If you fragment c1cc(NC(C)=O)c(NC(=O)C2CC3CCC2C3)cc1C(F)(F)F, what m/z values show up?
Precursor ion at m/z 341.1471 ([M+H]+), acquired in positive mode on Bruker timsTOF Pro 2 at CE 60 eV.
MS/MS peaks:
95.086; 1000 / 67.054; 129 / 93.070; 67 / 177.064; 26
